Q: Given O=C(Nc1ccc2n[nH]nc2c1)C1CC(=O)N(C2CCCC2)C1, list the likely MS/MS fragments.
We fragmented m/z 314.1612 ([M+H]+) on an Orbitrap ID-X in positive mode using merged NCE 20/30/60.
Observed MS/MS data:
m/z: 98.096 | I: 1000 <C6H12N+>;
m/z: 246.098 | I: 544 <C11H12N5O2+>;
m/z: 135.066 | I: 441 <C6H7N4+>;
m/z: 189.077 | I: 347 <C9H9N4O+>;
m/z: 217.072 | I: 250 <C10H9N4O2+>;
m/z: 314.161 | I: 247 <C16H20N5O2+>;
m/z: 69.070 | I: 171 <C5H9+>;
m/z: 84.044 | I: 135 <C4H6NO+>;
m/z: 107.060 | I: 113 <C6H7N2+>;
m/z: 80.049 | I: 92 <C5H6N+>;
m/z: 41.038 | I: 43 <C3H5+>;
m/z: 136.050 | I: 34;
m/z: 56.049 | I: 34 <C3H6N+>;
m/z: 55.018 | I: 29 <C3H3O+>;
m/z: 161.071 | I: 24 <C9H9N2O+>;
m/z: 130.050 | I: 21
